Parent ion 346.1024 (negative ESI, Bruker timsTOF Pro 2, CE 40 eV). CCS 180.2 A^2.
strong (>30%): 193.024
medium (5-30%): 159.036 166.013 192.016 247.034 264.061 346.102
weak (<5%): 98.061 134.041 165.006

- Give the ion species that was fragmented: [M-H]-
- what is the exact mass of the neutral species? 347.1104
- Deduce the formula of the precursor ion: C17H17FN3O2S-
- What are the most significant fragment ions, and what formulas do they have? 264.061 C12H11FN3OS-; 193.024 C9H6FN2S-; 192.016 C9H5FN2S-
- Calculated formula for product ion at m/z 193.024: C9H6FN2S-
- Which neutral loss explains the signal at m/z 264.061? C5H6O
- What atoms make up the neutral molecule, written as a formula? C17H18FN3O2S
- Sum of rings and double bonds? 10
- Predicted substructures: amide; benzene ring; thiazole; aryl fluoride
- Annotation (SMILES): CC1CC1C(=O)NCCC(=O)Nc1scnc1-c1ccc(F)cc1
